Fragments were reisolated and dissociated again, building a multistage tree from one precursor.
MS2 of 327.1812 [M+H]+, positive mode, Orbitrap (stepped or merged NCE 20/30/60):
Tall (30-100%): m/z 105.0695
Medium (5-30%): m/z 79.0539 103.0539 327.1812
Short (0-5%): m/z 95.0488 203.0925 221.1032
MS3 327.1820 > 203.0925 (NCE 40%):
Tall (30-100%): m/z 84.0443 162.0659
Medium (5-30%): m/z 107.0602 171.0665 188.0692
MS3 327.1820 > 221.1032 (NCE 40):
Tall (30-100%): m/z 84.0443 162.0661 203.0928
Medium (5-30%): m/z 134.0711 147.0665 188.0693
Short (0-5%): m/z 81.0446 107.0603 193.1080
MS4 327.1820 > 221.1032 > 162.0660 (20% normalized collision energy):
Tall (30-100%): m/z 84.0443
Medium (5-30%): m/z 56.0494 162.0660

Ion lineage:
C18H23N4O2+ -(C8H12O)-> C10H11N4O+
C18H23N4O2+ -(C8H10)-> C10H13N4O2+ -(C2H5NO)-> C8H8N3O+
1. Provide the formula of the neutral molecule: C18H22N4O2
2. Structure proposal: Cc1ccccc1CN(C)C(=O)c1ccnc(N2CCOCC2)n1
